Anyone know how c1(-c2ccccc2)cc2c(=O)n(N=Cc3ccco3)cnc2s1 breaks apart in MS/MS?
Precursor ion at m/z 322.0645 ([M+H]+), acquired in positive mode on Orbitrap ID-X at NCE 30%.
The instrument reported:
strong (>30%): 229.043
medium (5-30%): 94.029 228.035
weak (<5%): 322.065 227.028
